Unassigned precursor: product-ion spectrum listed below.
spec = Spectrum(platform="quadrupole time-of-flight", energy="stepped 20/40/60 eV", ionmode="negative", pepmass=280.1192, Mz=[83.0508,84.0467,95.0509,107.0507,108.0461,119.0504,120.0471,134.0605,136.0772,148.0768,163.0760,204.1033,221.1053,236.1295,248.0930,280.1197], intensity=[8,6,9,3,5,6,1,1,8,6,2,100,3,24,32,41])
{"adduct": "[M-H]-", "formula": "C14H19NO5", "smiles": "C(=O)(NC(COC)c1ccc(CC)o1)C1CC1C(=O)O", "name": "2-{[1-(5-ethylfuran-2-yl)-2-methoxyethyl]carbamoyl}cyclopropane-1-carboxylic acid"}
